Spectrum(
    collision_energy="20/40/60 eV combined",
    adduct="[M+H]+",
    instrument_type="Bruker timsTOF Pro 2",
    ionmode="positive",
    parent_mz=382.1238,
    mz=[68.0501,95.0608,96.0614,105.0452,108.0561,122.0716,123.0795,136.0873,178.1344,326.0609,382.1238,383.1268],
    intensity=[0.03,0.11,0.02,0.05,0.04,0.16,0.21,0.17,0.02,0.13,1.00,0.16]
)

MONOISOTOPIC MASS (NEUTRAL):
381.1159
Precursor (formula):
C17H21FN3O4S+
Give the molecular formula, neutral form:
C17H20FN3O4S
What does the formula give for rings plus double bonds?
9
Structural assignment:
C(C)(C)Cn1ncc(NS(=O)(=O)c2ccc(C(=O)O)c(F)c2)c1C1CC1
